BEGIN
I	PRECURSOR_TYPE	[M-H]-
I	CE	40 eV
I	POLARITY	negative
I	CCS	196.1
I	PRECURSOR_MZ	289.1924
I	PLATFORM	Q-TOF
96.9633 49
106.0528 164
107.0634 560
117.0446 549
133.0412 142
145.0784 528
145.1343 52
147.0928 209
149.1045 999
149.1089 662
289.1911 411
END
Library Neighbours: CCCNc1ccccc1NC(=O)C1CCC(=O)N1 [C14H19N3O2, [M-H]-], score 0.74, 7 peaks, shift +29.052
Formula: C17H26N2O2
Precursor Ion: C17H25N2O2-
Rdbe: 6
Smiles: CCCNc1ccccc1NC(=O)C(C)C1CCOCC1
